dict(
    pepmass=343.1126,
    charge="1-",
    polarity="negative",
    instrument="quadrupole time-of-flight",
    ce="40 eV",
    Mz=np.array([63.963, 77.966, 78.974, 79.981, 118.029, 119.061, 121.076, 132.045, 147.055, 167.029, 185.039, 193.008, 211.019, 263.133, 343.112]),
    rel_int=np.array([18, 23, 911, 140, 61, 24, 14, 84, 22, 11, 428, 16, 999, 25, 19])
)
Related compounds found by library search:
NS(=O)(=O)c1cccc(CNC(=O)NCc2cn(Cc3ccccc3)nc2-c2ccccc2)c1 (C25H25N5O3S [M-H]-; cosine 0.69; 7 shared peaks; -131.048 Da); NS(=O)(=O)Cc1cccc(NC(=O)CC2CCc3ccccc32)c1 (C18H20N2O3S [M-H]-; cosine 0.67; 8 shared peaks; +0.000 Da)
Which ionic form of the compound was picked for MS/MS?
[M-H]-
Assigned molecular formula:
C18H20N2O3S
RDB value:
10
Structure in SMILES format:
NS(=O)(=O)Cc1cccc(NC(=O)C2CCCc3ccccc32)c1
